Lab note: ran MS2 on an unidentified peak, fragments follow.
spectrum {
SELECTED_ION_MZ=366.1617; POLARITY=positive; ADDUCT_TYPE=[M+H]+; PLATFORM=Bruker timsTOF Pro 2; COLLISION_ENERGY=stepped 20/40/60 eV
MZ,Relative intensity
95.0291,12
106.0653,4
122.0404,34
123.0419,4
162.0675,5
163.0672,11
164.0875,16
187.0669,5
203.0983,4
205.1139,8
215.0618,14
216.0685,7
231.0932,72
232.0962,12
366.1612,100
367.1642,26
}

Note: [M+H]+ assumed; M = 366.1617 - 1.0073 = 365.1544 Da.
The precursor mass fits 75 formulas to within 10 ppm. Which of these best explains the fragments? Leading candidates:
C21H20FN3O2 +1.3 ppm, 82%
C11H18F3N9O2 +2.4 ppm, 84%
C16H21ClFN7 +3.6 ppm, 84%
Explained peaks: C21H20FN3O2 ties C11H18F3N9O2. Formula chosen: C21H20FN3O2 (+1.3 ppm, RDBE 13).
Main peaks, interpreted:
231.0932 C13H12FN2O+, loss of C8H9NO
215.0618 C12H8FN2O+, loss of C9H13NO
205.1139 C12H14FN2+, loss of C9H7NO2
163.0672 C9H8FN2+, loss of C12H13NO2
95.0291 C6H4F+, loss of C15H17N3O2
The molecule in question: N-(1,3-dihydro-2-benzofuran-5-yl)-1-(4-fluorophenyl)-5-(propan-2-yl)-1H-pyrazole-4-carboxamide (C21H20FN3O2), SMILES c1cc(F)ccc1-n1ncc(C(=O)Nc2ccc3c(c2)COC3)c1C(C)C.
